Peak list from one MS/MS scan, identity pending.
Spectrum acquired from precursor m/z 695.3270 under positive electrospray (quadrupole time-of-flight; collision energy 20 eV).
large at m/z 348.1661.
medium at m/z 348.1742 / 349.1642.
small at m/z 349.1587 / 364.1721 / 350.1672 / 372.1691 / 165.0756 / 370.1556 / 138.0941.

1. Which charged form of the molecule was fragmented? [2M+H]+
2. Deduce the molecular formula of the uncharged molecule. C16H21N5O4
3. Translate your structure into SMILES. O=C(NCc1nc(-c2ccco2)n[nH]1)NC1CC(O)C12CCOCC2
